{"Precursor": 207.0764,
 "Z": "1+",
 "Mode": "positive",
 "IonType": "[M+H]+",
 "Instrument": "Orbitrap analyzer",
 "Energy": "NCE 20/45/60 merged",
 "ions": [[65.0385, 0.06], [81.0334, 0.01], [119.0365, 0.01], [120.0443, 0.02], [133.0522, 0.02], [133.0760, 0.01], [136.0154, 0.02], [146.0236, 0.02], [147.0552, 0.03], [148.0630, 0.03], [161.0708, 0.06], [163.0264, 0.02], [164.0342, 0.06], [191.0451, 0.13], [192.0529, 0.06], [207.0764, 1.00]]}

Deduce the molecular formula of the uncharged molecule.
C10H10N2O3
Neutral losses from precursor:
CH3 (a methyl radical) to 192.0529, CH2O2 (formic acid (or H2O + CO)) to 161.0708
Structure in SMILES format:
CN(C)c1nc2cc(C(=O)O)ccc2o1
